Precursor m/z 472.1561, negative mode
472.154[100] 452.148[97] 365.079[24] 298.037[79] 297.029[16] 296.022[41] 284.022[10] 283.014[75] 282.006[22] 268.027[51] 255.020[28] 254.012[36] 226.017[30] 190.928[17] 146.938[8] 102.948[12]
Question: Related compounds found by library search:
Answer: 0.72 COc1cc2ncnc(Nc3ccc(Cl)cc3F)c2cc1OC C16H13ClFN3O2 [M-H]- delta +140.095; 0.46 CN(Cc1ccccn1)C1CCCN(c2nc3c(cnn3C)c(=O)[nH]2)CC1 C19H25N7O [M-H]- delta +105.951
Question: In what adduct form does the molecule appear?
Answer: [M-H]-
Question: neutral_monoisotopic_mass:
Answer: 473.1630
Question: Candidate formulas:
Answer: C23H25ClFN5O3 (+0.8 ppm), C24H20F5N5 (-1.1 ppm), C16H32F4NO6PS (+2.0 ppm), C23H27N3O6S (+2.8 ppm), C24H25F6NS (+4.6 ppm); 133 CHNOPSFCl formulas within 5 ppm
Question: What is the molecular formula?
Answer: C23H25ClFN5O3
Question: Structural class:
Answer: Organic acids and derivatives > Carboxylic acids and derivatives > Amino acids, peptides, and analogues
Question: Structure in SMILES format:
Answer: Clc1cccc(Nc2ncnc3cc(OC)c(OC4CCN(CC(=O)NC)CC4)cc23)c1F
Question: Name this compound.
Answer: Sapitinib
Question: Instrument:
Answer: Orbitrap ID-X
Question: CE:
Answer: stepped or merged NCE 20/30/60
